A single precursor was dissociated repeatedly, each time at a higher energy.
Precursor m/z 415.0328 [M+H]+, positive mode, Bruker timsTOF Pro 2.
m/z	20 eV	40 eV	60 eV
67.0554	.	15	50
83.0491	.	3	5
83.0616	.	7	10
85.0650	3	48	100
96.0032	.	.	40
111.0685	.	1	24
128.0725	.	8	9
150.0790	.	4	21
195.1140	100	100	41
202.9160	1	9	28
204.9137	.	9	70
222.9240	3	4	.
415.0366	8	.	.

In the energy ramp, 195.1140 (C10H15N2O2+) starts as the base peak and 85.0650 (C5H9O+) ends as it.
Formula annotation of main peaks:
202.9160 C6H4BrOS+; 195.1140 C10H15N2O2+; 150.0790 C8H10N2O+; 96.0032 C5H4S+; 85.0650 C5H9O+; 67.0554 C5H7+
What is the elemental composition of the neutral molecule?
C16H19BrN2O4S
Structure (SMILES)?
CC(C)(c1noc(C2CCOCC2)n1)S(=O)(=O)c1ccc(Br)cc1
What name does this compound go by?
3-[2-(4-bromobenzenesulfonyl)propan-2-yl]-5-(oxan-4-yl)-1,2,4-oxadiazole
